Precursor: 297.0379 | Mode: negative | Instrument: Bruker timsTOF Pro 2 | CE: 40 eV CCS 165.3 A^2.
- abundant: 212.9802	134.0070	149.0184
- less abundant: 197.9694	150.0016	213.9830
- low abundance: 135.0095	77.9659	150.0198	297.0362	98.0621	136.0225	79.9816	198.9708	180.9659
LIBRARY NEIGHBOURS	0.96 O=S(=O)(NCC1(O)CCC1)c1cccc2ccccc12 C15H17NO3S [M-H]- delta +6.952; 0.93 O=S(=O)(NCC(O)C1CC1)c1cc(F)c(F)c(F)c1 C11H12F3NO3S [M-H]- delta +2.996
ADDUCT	[M-H]-
CANDIDATE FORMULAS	C12H14N2O3S2 (+2.0 ppm), C11H10F4O5 (-4.2 ppm), C13H7FN6S (+5.0 ppm); 64 CHNOPSFCl formulas within 10 ppm
FORMULA	C12H14N2O3S2
PRECURSOR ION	C12H13N2O3S2-
SMILES	O=S(=O)(NC1CCCC1O)c1cnc2ccsc2c1
